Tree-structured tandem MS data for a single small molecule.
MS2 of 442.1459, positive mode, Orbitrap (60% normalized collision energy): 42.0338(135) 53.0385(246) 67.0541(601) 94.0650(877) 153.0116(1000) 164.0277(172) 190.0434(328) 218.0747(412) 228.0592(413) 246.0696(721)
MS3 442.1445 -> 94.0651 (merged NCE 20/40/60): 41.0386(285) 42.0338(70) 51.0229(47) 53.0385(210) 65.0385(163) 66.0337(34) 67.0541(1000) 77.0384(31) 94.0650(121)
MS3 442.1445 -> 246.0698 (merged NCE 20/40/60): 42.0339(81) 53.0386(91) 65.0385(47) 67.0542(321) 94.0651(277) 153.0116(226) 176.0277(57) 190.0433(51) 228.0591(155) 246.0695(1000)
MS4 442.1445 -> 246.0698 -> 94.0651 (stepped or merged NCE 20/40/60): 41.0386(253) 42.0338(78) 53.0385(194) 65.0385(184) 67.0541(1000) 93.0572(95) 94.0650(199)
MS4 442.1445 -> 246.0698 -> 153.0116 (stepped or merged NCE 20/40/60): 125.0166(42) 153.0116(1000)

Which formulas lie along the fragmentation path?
C22H25ClN5OS+ -(C16H17ClN4OS)-> C6H8N+
C22H25ClN5OS+ -(C10H13ClN2)-> C12H12N3OS+ -(C6H4N2OS)-> C6H8N+
1. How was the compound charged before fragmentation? [M+H]+
2. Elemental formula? C22H24ClN5OS
3. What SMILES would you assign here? O=C(C1CCCN(c2nc3cccnc3s2)C1)N1CCN(c2cccc(Cl)c2)CC1
4. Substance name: 1-(3-CHLOROPHENYL)-4-(1-{[1,3]THIAZOLO[5,4-B]PYRIDIN-2-YL}PIPERIDINE-3-CARBONYL)PIPERAZINE
